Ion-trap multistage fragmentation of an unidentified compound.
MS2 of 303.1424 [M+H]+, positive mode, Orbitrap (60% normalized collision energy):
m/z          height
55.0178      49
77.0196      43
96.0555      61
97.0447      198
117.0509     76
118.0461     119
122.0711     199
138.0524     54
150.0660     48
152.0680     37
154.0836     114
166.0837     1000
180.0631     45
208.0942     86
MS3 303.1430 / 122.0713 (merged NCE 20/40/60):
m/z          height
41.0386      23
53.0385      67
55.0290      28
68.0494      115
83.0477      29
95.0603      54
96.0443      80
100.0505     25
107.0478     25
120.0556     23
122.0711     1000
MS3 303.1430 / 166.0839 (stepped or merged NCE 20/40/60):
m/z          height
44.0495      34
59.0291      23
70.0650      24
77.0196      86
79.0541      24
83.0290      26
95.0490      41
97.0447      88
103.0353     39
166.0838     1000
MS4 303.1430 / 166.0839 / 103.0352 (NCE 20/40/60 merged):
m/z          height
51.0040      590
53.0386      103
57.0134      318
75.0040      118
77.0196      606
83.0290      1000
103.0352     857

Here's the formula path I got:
C13H18F3N4O+, minus C7H10F3NO gives C6H8N3+
C13H18F3N4O+, minus C6H7N3O gives C7H11F3N+, minus C2H6FN gives C5H5F2+
{"formula": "C13H17F3N4O", "smiles": "O=C(C1CCc2nncn2C1)N1CCC(C(F)(F)F)CC1"}
